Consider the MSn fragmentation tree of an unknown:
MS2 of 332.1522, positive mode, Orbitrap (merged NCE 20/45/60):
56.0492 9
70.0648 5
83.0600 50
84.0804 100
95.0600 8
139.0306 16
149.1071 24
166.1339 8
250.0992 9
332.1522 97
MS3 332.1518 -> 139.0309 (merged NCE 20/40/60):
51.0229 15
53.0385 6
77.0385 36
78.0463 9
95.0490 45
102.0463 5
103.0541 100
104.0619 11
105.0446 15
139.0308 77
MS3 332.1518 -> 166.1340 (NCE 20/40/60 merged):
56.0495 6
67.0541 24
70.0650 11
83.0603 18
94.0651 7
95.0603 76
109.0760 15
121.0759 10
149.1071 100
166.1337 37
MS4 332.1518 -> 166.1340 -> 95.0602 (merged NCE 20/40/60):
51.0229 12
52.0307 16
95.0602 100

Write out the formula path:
C18H23ClN3O+ -(C10H15N3O)-> C8H8Cl+
C18H23ClN3O+ -(C9H7ClO)-> C9H16N3+ -(C4H9N)-> C5H7N2+
Adduct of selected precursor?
[M+H]+
Which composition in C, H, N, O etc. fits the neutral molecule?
C18H22ClN3O
Predicted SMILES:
c1(C2CCCCN2C(=O)CCc2cccc(Cl)c2)ccnn1C
